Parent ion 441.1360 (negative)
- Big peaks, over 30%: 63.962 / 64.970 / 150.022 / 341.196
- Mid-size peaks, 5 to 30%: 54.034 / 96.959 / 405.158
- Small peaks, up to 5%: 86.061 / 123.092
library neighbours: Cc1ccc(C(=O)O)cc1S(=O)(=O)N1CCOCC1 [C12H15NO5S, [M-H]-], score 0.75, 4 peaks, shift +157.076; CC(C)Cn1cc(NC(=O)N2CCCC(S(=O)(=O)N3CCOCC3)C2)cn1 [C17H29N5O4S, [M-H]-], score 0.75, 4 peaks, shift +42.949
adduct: [M+Cl]-
formula: C19H26N4O4S
groups: amide, sulfonamide, benzene ring, morpholine, pyrazole
name: 1-methyl-N-{4-[(4-morpholinylsulfonyl)methyl]phenyl}-3-propyl-1H-pyrazole-5-carboxamide
smiles: CCCc1cc(C(=O)Nc2ccc(CS(=O)(=O)N3CCOCC3)cc2)n(C)n1
instrument: Orbitrap ID-X, MSn scans merged into one pseudo-MS2
collision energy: merged NCE 15/20/40/60
